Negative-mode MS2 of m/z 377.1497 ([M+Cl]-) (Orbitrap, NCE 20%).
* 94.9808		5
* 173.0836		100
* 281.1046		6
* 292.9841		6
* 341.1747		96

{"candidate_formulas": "C17H22N6O2 (-0.4 ppm), C12H23ClN10 (+2.1 ppm), C11H28Cl2N8 (-3.2 ppm), C16H26F4O3 (-4.4 ppm); 21 CHNOPSFCl formulas within 5 ppm", "formula": "C17H22N6O2", "precursor_ion": "C17H22ClN6O2-", "fragments": "341.1747 C17H21N6O2-; 173.0836 C9H9N4-", "smiles": "Cc1nc(-c2cccc(NC(=O)NC(C)CN3CCCC3=O)c2)n[nH]1"}
